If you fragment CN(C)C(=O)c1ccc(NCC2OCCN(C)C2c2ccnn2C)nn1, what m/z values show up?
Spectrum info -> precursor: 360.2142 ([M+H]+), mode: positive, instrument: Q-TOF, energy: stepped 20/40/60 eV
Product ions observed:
# M/Z Intensity
1 72.0447 15
2 86.0600 9
3 95.0608 7
4 96.0686 5
5 109.0760 3
6 112.0763 18
7 125.0715 82
8 134.0354 3
9 179.0931 33
10 182.1295 21
11 194.1281 6
12 285.1466 45
13 360.2150 100
CCS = 185.4
